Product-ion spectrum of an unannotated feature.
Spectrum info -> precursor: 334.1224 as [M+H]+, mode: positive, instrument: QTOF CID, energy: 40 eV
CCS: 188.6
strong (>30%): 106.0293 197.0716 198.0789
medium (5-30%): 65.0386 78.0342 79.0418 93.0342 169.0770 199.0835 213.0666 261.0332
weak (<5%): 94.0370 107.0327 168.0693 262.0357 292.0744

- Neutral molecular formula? C16H19N3O3S
- What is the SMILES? CC(C)N(C)S(=O)(=O)c1ccc(NC(=O)c2ccncc2)cc1
- Compound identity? N-{4-[methyl(propan-2-yl)sulfamoyl]phenyl}pyridine-4-carboxamide
